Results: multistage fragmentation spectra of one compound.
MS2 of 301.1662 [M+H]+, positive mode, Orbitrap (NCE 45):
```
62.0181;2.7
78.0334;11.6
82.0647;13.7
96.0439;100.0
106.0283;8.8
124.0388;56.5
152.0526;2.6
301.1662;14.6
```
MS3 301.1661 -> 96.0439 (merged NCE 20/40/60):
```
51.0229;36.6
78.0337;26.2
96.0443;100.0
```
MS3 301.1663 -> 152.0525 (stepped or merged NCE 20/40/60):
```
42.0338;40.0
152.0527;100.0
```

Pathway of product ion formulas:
C16H21N4O2+ -(C11H15N3O)-> C5H6NO+
1. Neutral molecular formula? C16H20N4O2
2. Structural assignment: CC(C)c1nnc(C2CCN(C(=O)c3ccccn3)CC2)o1
